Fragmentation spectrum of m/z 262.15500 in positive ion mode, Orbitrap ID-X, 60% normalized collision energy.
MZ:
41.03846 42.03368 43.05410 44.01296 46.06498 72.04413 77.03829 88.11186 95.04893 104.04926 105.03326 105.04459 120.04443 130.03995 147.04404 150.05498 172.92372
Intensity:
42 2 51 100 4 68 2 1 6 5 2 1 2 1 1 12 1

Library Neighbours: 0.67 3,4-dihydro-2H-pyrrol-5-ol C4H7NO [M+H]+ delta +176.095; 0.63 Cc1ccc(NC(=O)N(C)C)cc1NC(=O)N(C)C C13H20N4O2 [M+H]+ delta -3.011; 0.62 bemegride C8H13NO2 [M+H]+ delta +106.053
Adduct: [M+H]+
Candidate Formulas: C14H19N3O2 (0.0 ppm), C7H19N9S (-2.6 ppm), C9H20ClN7 (+3.3 ppm), C11H20FN3O3 (-4.4 ppm), C9H19F4N3O (+5.0 ppm)
Formula: C14H19N3O2
Smiles: c12ccccc1c(CNC(=O)N(CC)C(C)C)no2
